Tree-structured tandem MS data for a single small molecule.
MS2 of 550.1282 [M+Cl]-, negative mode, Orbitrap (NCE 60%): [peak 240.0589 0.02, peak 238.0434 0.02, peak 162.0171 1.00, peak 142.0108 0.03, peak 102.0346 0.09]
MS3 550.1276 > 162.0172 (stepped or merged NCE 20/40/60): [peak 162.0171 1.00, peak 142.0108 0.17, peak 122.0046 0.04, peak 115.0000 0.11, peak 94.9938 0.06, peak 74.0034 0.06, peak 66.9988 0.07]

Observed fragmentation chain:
C27H25Cl2F3N3O2- -(C21H22Cl2N2O)-> C6H3F3NO-
Top-ranked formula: C27H25ClF3N3O2
What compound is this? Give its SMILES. C(=O)(NC(C)C(Cc1ccc(Cl)cc1)c1cccc(C#N)c1)C(C)(C)Oc1ccc(C(F)(F)F)cn1
